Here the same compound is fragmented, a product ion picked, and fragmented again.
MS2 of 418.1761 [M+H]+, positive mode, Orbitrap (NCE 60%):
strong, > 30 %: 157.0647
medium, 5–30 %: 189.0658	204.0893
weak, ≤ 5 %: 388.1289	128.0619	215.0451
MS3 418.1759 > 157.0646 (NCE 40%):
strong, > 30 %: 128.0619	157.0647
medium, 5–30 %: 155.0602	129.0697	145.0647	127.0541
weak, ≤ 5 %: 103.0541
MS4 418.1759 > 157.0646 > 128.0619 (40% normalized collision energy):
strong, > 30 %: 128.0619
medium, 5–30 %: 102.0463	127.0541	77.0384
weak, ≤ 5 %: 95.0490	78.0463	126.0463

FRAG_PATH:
C24H24N3O4+ -(C13H15N3O3)-> C11H9O+ -(CHO)-> C10H8+
Write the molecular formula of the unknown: C24H23N3O4. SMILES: O(C)c1ccc(OC)cc1-c1cc(C(=O)NCc2ccc(-c3ccoc3)cc2)n(C)n1.
